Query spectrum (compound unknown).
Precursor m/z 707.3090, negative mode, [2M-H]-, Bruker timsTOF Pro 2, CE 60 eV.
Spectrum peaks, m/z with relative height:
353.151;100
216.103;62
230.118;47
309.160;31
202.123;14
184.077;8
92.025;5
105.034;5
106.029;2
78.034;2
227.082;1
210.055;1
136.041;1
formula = C20H22N2O4
smiles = O=C(NC1(C(=O)O)CCCCC1)c1cccc(OCc2cccnc2)c1
